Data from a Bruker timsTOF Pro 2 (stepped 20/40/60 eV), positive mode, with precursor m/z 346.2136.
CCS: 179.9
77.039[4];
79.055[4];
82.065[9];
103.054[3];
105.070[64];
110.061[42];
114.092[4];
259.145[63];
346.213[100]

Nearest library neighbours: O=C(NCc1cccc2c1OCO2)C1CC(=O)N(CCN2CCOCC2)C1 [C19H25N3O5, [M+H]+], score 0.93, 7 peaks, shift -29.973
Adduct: [M+H]+
Write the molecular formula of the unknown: C19H27N3O3
Annotated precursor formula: C19H28N3O3+
What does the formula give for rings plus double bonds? 8
In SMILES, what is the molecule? Cc1ccccc1CNC(=O)C1CC(=O)N(CCN2CCOCC2)C1
